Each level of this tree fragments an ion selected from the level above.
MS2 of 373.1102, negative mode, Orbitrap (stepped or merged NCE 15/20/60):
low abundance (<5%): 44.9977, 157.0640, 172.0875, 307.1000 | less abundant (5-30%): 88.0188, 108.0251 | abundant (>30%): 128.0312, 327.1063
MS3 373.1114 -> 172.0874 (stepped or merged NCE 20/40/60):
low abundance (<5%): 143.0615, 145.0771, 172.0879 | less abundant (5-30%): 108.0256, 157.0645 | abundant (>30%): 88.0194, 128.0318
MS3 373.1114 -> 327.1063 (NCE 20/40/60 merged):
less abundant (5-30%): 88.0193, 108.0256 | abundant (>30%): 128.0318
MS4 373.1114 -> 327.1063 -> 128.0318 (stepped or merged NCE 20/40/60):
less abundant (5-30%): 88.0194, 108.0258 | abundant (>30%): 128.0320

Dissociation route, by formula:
C18H15F2N4O3- -(C8H5F2NO3)-> C10H10N3-
C18H15F2N4O3- -(CH2O2)-> C17H13F2N4O- -(C11H9N3O)-> C6H4F2N-
{"adduct": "[M+HCOO]-", "formula": "C17H14F2N4O", "smiles": "Cn1ncc(NC(=O)Nc2ccc(F)cc2F)c1-c1ccccc1"}
